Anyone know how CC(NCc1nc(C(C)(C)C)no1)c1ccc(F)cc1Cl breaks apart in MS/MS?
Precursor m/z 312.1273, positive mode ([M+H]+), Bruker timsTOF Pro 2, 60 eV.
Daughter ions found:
above 30% of base peak at m/z 101.039 [C8H5+].
5-30% at m/z 75.023 [C6H3+]	95.030 [C6H4F+]	121.045 [C8H6F+]	122.052 [C8H7F+]	129.045	137.016 [C8H6Cl+]	157.022 [C8H7ClF+].
below 5% at m/z 74.015.
